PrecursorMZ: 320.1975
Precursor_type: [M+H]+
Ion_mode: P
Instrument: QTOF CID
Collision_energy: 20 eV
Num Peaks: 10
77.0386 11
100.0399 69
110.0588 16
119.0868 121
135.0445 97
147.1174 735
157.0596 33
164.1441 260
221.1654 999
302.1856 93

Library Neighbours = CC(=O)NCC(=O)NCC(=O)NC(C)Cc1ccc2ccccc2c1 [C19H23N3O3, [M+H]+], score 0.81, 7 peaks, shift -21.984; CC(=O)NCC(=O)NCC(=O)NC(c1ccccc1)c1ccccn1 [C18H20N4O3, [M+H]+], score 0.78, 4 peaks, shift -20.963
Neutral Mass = 319.1896
Candidate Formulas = C17H25N3O3 (+2.0 ppm), C15H22FN7 (-5.8 ppm), C17H28ClF2N (+7.5 ppm); 16 CHNOPSFCl formulas within 10 ppm
Formula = C17H25N3O3
Name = N-({[1-(2,4-dimethylphenyl)propan-2-yl]carbamoyl}methyl)-2-acetamidoacetamide
Smiles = CC(=O)NCC(=O)NCC(=O)NC(C)Cc1ccc(C)cc1C
